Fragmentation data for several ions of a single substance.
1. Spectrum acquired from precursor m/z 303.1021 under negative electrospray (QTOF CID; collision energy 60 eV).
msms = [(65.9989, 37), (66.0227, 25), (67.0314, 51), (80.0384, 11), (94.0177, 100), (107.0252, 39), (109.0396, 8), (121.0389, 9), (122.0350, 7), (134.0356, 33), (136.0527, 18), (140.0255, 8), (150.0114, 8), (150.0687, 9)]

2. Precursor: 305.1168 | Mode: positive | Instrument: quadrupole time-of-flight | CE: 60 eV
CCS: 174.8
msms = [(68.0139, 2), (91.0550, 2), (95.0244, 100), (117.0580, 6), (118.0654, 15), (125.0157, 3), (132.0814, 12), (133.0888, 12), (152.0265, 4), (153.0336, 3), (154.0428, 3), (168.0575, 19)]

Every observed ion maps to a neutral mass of 304.1094 from 303.1021 as [M-H]-, 304.1095 from 305.1168 as [M+H]+.
{"formula": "C15H17ClN4O", "fragments": "from the [M+H]+ precursor, 168.0575 C9H11ClN+; 133.0888 C9H11N+; 132.0814 C9H10N+; 118.0654 C8H8N+; 95.0244 C4H3N2O+", "smiles": "c1[nH]ncc1C(=O)N1CCN(c2cc(Cl)ccc2C)CC1", "name": "1-(5-chloro-2-methylphenyl)-4-(1H-pyrazole-4-carbonyl)piperazine"}
